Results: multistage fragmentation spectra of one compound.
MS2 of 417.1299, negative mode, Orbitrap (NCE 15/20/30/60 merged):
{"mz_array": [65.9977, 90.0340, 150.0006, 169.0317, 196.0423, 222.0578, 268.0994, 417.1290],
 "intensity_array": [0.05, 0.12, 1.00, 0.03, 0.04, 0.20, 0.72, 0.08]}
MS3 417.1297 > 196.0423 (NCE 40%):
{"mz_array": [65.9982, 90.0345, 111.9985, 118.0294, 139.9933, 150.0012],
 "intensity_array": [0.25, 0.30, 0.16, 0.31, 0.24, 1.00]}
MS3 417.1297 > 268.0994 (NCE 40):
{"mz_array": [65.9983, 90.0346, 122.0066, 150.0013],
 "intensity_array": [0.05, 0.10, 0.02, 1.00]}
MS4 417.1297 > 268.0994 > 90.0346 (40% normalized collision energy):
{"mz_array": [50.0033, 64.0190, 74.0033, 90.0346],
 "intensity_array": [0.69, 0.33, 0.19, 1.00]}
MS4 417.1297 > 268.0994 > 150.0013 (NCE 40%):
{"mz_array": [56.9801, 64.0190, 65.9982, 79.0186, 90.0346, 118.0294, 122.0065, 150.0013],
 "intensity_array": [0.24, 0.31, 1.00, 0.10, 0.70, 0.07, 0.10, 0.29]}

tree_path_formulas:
C21H25N2O3S2- -(C12H15NOS)-> C9H10NO2S-
Ionization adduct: [M-H]-. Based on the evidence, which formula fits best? C21H26N2O3S2. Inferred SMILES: CCOC(=O)c1c(NC(=S)NCc2ccccc2)sc2c1CC(C)(CC)OC2. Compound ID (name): ethyl 2-(benzylcarbamothioylamino)-5-ethyl-5-methyl-4,7-dihydrothieno[2,3-c]pyran-3-carboxylate.
